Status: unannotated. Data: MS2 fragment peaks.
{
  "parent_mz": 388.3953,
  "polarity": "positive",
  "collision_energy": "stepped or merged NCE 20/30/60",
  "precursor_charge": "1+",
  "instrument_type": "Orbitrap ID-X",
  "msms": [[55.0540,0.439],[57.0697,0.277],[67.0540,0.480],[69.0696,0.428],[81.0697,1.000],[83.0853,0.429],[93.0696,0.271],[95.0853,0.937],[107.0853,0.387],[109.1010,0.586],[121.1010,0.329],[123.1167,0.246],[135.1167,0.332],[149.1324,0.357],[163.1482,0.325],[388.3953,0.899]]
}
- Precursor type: [M+H]+
- Which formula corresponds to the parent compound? C27H49N
- Propose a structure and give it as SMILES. CC(C)CCCC(C)C1CCC2C3CCC4CC(N)CCC4(C)C3CCC12C
